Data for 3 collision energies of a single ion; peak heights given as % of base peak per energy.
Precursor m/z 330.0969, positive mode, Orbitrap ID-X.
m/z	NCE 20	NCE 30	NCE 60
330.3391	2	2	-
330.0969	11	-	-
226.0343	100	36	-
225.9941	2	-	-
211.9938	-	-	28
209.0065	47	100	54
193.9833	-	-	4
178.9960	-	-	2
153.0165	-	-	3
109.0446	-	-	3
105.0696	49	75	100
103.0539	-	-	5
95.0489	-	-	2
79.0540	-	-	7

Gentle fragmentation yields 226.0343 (C10H9FNO2S+) as the main ion, while stronger fragmentation makes 105.0696 (C8H9+) the main ion.
adduct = [M+H]+
fragments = 226.0343 C10H9FNO2S+, 209.0065 C10H6FO2S+, 105.0696 C8H9+
formula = C18H16FNO2S
smiles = COc1c(C(=O)NC(C)c2ccccc2)sc2cccc(F)c12
name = 4-fluoro-3-methoxy-N-(1-phenylethyl)-1-benzothiophene-2-carboxamide
